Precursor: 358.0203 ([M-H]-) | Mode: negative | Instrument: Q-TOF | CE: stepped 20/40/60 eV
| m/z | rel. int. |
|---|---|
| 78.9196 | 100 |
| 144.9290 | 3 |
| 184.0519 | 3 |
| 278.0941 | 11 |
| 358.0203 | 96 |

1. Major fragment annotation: 278.0941 C16H12N3O2-; 144.9290 C4H2BrO-; 78.9196 Br-
2. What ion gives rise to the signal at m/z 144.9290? C4H2BrO-
3. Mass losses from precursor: BrH (hydrogen bromide) to 278.0941
4. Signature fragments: 78.9196 = bromide
5. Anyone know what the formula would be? C16H14BrN3O2
6. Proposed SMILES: CCn1ccnc1-c1cccc(NC(=O)c2ccc(Br)o2)c1
